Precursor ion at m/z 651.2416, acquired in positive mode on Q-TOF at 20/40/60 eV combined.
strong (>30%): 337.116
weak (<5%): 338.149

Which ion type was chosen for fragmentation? [2M+Na]+. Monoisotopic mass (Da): 314.1267. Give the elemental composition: C17H18N2O4. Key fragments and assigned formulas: 337.116 C17H18N2NaO4+. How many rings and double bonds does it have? 10.
